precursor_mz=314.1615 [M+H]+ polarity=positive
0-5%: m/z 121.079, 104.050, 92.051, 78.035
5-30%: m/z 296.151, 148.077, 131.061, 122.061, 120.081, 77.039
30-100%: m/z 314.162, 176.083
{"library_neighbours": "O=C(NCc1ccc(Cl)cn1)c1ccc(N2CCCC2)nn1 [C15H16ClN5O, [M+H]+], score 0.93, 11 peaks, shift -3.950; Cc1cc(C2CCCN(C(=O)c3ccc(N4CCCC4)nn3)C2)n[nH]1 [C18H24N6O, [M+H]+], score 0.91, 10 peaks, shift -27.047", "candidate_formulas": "C16H19N5O2 (+1.1 ppm), C11H19F4N5O (+5.3 ppm), C10H21F2N5O4 (-6.2 ppm), C9H24N5O5P (+8.7 ppm); 26 CHNOPSFCl formulas within 10 ppm", "formula": "C16H19N5O2", "precursor_ion": "C16H20N5O2+", "neutral_losses": "H2O (water) to 296.151", "smiles": "COc1cccc(CNC(=O)c2ccc(N3CCCC3)nn2)n1", "name": "N-[(6-methoxypyridin-2-yl)methyl]-6-(pyrrolidin-1-yl)pyridazine-3-carboxamide", "instrument": "Bruker timsTOF Pro 2", "collision_energy": "20/40/60 eV combined", "ccs": "177.7"}
